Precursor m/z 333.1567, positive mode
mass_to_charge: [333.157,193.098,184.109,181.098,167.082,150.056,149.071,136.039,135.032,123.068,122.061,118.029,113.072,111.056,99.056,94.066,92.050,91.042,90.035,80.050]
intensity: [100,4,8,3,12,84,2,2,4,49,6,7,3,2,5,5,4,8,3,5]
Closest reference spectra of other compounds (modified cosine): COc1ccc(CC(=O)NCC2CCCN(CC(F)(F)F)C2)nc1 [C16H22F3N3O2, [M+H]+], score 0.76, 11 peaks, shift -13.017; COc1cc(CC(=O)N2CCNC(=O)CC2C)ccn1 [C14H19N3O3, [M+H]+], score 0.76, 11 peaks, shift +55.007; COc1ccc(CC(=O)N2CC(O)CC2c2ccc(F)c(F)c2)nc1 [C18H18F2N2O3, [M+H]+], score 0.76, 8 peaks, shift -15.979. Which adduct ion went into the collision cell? [M+H]+. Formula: C16H20N4O4. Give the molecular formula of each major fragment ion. 184.109 C8H14N3O2+; 167.082 C8H11N2O2+; 150.056 C8H8NO2+; 118.029 C7H4NO+; 91.042 C6H5N+. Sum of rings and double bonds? 9. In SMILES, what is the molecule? COc1cc(CC(=O)NC2COCC2Oc2cnn(C)c2)ccn1. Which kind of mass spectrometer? Bruker timsTOF Pro 2. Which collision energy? stepped 20/40/60 eV. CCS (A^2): 175.1.
